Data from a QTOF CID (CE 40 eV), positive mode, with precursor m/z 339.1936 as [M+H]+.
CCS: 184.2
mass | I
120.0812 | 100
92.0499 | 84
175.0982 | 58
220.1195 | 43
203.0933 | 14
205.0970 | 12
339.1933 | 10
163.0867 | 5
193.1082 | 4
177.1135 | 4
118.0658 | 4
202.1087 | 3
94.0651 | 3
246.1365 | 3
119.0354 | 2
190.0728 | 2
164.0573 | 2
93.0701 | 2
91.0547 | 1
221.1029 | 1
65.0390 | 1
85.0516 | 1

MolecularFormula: C18H22N6O
Write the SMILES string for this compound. CC(Cc1cccnc1)NC(=O)c1cc(C(C)(C)C)n2ncnc2n1
